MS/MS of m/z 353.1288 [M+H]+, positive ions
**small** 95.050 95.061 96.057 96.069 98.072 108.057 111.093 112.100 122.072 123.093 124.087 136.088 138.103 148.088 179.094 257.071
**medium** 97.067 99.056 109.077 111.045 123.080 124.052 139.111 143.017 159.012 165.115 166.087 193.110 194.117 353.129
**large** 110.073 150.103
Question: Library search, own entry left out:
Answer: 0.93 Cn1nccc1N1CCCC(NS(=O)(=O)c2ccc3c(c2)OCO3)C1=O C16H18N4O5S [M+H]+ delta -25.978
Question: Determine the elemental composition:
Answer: C15H20N4O4S
Question: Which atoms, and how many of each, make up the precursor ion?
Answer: C15H21N4O4S+
Question: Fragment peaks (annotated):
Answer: 159.012 C6H7O3S+; 150.103 C8H12N3+; 110.073 C5H8N3+
Question: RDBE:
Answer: 8
Question: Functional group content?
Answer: lactam; sulfonamide; furan; pyrazole
Question: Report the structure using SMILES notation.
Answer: Cc1cc(S(=O)(=O)NC2CCCN(c3ccnn3C)C2=O)c(C)o1
Question: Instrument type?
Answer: Bruker timsTOF Pro 2
Question: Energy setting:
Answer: 40 eV
Question: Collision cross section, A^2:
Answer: 182.7
